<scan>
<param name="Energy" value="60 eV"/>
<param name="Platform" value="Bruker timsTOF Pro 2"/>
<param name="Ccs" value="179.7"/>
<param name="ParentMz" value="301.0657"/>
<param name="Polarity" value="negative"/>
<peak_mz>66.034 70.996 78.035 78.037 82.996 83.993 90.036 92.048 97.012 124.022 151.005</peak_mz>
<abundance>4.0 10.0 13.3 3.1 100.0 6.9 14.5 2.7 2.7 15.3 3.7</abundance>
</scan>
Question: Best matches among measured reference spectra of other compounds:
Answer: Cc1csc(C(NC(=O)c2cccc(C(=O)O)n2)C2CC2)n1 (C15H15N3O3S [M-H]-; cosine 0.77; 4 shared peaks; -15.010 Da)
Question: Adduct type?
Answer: [M-H]-
Question: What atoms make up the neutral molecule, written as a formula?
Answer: C15H14N2O3S
Question: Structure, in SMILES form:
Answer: O=C(O)c1cccc(CNC(=O)c2csc(C3CC3)n2)c1
